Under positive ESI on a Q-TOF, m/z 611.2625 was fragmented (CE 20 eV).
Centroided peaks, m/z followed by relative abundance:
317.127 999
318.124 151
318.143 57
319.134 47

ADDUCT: [2M+Na]+
NEUTRAL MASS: 294.1368
FORMULA: C18H18N2O2
PRECURSOR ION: C36H36N4NaO4+
FRAGMENTS: 317.127 C18H18N2NaO2+
